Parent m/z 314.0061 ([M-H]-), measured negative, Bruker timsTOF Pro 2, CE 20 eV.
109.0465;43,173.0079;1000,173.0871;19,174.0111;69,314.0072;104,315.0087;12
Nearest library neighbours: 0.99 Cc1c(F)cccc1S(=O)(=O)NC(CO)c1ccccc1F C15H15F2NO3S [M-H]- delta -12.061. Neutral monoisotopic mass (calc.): 315.0132. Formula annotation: C13H11ClFNO3S. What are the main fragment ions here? 173.0079 C7H6FO2S-, 109.0465 C7H6F-. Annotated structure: Cc1cc(S(=O)(=O)Nc2cc(Cl)ccc2O)ccc1F.
